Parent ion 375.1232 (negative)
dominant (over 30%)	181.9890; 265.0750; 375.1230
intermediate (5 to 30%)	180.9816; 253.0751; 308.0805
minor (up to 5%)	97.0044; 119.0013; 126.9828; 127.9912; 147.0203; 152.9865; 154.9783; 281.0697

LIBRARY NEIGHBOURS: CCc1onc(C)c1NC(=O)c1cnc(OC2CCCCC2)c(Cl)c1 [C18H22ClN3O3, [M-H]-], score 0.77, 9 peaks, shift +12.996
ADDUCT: [M-H]-
FORMULA: C18H21ClN4O3
FRAGMENTS: 265.0750 C13H14ClN2O2-, 253.0751 C12H14ClN2O2-, 181.9890 C7H3ClN2O2-, 180.9816 C7H2ClN2O2-, 147.0203 C7H3N2O2-
SMILES: O=C(NCc1nc(C2CC2)no1)c1cnc(OC2CCCCC2)c(Cl)c1
INSTRUMENT: Bruker timsTOF Pro 2
COLLISION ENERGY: 20/40/60 eV combined
CCS: 204.7
